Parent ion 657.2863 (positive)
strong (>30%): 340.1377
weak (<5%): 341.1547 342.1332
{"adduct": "[2M+Na]+", "formula": "C15H19N5O3", "precursor_ion": "C30H38N10NaO6+", "instrument": "Bruker timsTOF Pro 2", "collision_energy": "60 eV", "ccs": "247.6"}
